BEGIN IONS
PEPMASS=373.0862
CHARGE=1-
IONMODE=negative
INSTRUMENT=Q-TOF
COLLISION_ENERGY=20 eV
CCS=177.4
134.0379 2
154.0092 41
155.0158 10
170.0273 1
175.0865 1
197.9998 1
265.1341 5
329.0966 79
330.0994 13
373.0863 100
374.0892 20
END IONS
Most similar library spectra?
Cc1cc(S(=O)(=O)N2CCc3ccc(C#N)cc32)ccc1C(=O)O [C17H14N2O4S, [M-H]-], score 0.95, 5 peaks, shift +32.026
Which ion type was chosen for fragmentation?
[M-H]-
What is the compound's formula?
C18H18N2O5S
Major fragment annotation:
329.0966 C17H17N2O3S-; 154.0092 C7H6O2S-
Which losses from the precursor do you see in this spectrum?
CO2 (carbon dioxide) to 329.0966
Please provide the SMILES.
Cc1ccc(S(=O)(=O)N2CCCc3cc(C(N)=O)ccc32)cc1C(=O)O
